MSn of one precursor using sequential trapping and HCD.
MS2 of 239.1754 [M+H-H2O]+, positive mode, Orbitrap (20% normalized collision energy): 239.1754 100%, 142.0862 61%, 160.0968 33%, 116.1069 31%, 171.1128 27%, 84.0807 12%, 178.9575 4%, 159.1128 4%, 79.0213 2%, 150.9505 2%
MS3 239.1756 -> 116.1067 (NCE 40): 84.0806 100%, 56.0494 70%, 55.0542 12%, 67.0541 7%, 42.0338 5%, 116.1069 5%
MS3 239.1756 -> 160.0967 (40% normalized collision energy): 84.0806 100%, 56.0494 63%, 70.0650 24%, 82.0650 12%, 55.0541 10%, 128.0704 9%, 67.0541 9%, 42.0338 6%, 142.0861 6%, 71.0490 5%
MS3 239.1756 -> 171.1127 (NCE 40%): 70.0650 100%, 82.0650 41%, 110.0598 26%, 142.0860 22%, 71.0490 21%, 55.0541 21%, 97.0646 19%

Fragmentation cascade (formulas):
C13H23N2O2+ -(C7H9NO)-> C6H14NO+
C13H23N2O2+ -(C5H8)-> C8H15N2O2+
FORMULA: C13H24N2O3
SMILES: COC1CCCN(C(=O)NCCC2(O)CCC2)C1
